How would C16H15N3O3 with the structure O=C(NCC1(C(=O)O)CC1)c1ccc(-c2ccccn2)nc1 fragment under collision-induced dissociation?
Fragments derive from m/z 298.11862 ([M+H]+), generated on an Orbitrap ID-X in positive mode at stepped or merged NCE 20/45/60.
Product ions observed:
298.11883:999 212.08188:649 156.06812:470 183.05531:309 155.06033:243 200.08185:237 157.07606:120 188.05811:73
